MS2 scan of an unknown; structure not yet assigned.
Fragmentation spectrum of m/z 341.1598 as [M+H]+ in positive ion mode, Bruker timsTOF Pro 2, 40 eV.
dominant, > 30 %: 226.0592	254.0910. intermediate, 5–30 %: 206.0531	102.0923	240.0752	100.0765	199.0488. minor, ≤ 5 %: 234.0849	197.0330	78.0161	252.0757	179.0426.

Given [M+H]+, one obtains M = 341.1598 - 1.0073 = 340.1525 Da.
formula_candidates=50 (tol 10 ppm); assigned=C16H19F3N4O; error=+4.2 ppm; rdbe=8
Which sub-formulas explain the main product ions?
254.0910 C12H11F3N3+, loss of C4H9NO
240.0752 C11H9F3N3+, loss of C5H11NO
226.0592 C10H7F3N3+, loss of C6H13NO
199.0488 C9H6F3N2+, loss of C7H14N2O
197.0330 C9H4F3N2+, loss of C7H16N2O
102.0923 C5H12NO+, loss of C11H8F3N3
100.0765 C5H10NO+, loss of C11H10F3N3
Proposed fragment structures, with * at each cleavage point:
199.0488 *c1nc(C(F)(F)F)nc2ccccc12
197.0330 *c1nc(C(F)(F)F)nc2ccccc12
Output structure OCCN1CCCN(c2nc(C(F)(F)F)nc3ccccc23)CC1, formula C16H19F3N4O.
